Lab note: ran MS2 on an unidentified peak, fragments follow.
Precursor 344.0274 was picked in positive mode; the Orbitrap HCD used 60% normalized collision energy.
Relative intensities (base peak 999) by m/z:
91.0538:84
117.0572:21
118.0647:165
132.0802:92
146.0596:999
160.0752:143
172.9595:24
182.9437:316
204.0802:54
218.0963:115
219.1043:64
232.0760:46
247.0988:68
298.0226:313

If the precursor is [M+H]+, then M = 344.0274 - 1.0073 = 343.0201 Da.
Allowing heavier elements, C17H14BrNO2 fits at -1.9 ppm (RDBE 11).
MS2 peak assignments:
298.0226 C16H13BrN+, loss of CH2O2
182.9437 C7H4BrO+, loss of C10H11NO
160.0752 C10H10NO+, loss of C7H5BrO
146.0596 C9H8NO+, loss of C8H7BrO
118.0647 C8H8N+, loss of C9H7BrO2
So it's CN1C(=O)C(CC(=O)c2ccc(Br)cc2)c2ccccc21, which fits C17H14BrNO2.
